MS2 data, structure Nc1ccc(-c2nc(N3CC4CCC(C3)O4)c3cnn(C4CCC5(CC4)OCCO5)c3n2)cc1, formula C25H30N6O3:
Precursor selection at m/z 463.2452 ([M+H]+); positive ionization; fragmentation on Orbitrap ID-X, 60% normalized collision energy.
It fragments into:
79.054 (6) (C6H7+)
97.065 (38) (C6H9O+)
141.091 (4) (C8H13O2+)
305.151 (2) (C17H17N6+)
323.161 (100) (C17H19N6O+)
463.245 (3) (C25H31N6O3+)
